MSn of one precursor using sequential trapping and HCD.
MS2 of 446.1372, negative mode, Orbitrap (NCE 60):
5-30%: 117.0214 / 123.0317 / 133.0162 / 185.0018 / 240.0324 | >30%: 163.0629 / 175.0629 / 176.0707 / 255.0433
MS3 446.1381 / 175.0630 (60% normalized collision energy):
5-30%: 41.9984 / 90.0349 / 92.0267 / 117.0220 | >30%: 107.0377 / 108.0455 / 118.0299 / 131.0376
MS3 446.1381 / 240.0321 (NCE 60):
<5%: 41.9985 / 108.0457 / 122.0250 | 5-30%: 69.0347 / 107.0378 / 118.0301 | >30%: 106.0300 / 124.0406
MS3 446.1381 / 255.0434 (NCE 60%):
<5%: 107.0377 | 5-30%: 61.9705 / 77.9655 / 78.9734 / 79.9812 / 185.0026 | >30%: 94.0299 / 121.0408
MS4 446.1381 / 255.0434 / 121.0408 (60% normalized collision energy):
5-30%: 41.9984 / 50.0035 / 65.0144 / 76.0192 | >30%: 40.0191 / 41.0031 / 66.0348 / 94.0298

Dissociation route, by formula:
C21H24N3O6S-, minus C11H15N2O4S gives C10H9NO2-
C21H24N3O6S-, minus C11H14N2O2 gives C10H10NO4S-
C21H24N3O6S-, minus C11H13NO2 gives C10H11N2O4S-
Adduct	[M-H]-
Formula	C21H25N3O6S
Name	1-[(2-ETHYL-3-OXO-3,4-DIHYDRO-2H-1,4-BENZOXAZIN-6-YL)SULFONYL]-N-[(FURAN-2-YL)METHYL]PIPERIDINE-4-CARBOXAMIDE
Smiles	CCC1Oc2ccc(S(=O)(=O)N3CCC(C(=O)NCc4ccco4)CC3)cc2NC1=O
